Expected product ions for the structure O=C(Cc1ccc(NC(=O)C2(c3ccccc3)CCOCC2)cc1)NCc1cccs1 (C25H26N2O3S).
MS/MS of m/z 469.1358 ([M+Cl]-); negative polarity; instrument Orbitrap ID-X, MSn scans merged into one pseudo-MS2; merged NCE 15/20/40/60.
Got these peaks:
>30%: [132.0449; 433.1565]
5-30%: [161.0965; 271.0531]
